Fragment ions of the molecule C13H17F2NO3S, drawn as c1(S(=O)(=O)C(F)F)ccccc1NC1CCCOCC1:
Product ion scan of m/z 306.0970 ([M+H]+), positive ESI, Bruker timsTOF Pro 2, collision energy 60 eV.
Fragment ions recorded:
#mz	RelativeIntensity	annotation
77.039	31
79.055	100
81.071	84	C6H9+
92.051	9
93.058	25
108.045	8
112.022	9	C5H6NS+
140.017	38
Collision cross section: 159.6
